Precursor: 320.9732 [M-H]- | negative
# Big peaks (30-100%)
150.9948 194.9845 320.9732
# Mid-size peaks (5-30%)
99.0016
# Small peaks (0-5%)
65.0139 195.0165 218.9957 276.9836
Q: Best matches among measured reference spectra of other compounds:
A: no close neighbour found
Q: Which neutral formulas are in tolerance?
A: C14H8ClFN2S2 (+1.0 ppm), C13H7ClN2O4S (-3.2 ppm), C7H12Cl2N2O6S (+3.6 ppm), C6H6F4N4O3S2 (-3.9 ppm); 46 CHNOPSFCl formulas within 5 ppm
Q: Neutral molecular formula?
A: C13H7ClN2O4S
Q: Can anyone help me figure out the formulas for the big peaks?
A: 194.9845 C9H4ClO3-; 150.9948 C8H4ClO-; 99.0016 C3H3N2S-
Q: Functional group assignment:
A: amide, benzene ring, thiazole, aryl chloride
Q: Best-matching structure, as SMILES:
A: O=C(Nc1nccs1)c1c(O)c2cc(Cl)ccc2oc1=O
Q: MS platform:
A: Orbitrap ID-X
Q: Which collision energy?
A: stepped or merged NCE 20/30/60
